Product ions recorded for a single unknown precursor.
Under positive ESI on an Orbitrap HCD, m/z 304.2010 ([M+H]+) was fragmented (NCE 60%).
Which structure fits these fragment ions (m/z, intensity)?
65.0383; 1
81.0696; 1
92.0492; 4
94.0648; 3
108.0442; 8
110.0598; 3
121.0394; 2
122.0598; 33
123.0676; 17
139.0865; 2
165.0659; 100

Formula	C17H25N3O2
Smiles	COc1ccncc1CNC(=O)NC1CC1C1CCCCC1
